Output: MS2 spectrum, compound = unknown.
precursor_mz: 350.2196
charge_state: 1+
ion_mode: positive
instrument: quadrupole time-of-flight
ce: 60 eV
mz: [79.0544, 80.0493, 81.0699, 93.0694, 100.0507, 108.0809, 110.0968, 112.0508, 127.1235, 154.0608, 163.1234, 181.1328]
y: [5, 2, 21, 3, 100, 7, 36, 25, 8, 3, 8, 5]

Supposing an [M+H]+ ion, M works out to 350.2196 - 1.0073 = 349.2123 Da.
Mass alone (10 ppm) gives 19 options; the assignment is C17H27N5O3, error +2.7 ppm, RDBE 7.
Fragment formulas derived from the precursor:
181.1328 C10H17N2O+, loss of C7H11N3O2
163.1234 C10H15N2+, loss of C7H13N3O3
127.1235 C7H15N2+, loss of C10H13N3O3
112.0508 C4H6N3O+, loss of C13H22N2O2
110.0968 C7H12N+, loss of C10H16N4O3
108.0809 C7H10N+, loss of C10H18N4O3
100.0507 C3H6N3O+, loss of C14H22N2O2
81.0699 C6H9+, loss of C11H19N5O3
79.0544 C6H7+, loss of C11H21N5O3
So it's C(C)CC(=O)N1CC2CCC(NC(=O)CCn3ncn(C)c3=O)C2C1, which fits C17H27N5O3.
